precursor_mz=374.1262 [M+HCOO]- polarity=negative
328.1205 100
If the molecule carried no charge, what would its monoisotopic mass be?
329.1277
State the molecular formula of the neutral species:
C19H15N5O
Which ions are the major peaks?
328.1205 C19H14N5O-
In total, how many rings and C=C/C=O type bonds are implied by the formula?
15
Annotation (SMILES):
O=C(NCc1ccnc(-n2ccnc2)c1)c1cncc2ccccc12
Which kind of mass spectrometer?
Orbitrap ID-X
Collision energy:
NCE 15%
